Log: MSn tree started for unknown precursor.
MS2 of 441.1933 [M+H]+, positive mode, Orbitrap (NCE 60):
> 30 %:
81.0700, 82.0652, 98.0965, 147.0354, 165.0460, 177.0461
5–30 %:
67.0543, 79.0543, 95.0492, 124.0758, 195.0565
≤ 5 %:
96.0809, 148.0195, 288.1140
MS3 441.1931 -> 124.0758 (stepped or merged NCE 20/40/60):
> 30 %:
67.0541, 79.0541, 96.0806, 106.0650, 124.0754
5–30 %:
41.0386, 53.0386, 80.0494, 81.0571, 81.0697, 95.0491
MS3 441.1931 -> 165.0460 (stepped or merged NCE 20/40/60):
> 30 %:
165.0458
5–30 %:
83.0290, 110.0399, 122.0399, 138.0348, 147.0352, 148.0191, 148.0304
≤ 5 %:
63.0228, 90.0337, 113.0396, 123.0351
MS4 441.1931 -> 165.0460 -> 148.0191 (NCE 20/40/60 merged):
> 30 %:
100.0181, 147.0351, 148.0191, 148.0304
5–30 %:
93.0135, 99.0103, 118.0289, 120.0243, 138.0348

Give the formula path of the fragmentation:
C23H26FN4O4+ -(C16H16FN3O3)-> C7H10NO+
C23H26FN4O4+ -(C15H20N2O3)-> C8H6FN2O+ -(H3N)-> C8H3FNO+
1. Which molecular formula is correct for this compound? C23H25FN4O4
2. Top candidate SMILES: COc1ccc(NC(=O)N2CCC(Cn3cnc4cc(F)ccc4c3=O)CC2)c(OC)c1
